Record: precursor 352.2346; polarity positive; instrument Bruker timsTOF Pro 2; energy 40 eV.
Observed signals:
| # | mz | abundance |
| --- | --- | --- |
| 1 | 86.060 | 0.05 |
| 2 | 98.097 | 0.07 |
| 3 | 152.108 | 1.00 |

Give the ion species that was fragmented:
[M+H]+
Neutral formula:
C17H29N5O3
Peak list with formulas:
152.108 C9H14NO+; 98.097 C6H12N+; 86.060 C4H8NO+
Proposed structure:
COC1CCN(C2CCCC2N(C)C(=O)CCn2ncn(C)c2=O)C1
